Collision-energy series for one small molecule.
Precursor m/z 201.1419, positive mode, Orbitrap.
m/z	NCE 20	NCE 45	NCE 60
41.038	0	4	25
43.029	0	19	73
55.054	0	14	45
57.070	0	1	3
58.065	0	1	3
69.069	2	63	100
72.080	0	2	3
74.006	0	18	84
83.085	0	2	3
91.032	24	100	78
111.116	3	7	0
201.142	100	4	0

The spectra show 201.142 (C10H21N2S+) as the strongest signal at low energy, with 69.069 (C5H9+) taking its place at high energy.
Adduct: [M+H]+
Fragments: 91.032 C2H7N2S+; 74.006 C2H4NS+; 69.069 C5H9+; 55.054 C4H7+; 43.029 CH3N2+; 41.038 C3H5+
Formula: C10H20N2S
Smiles: C1CC(C)(C)NC(SC)=NC1(C)C
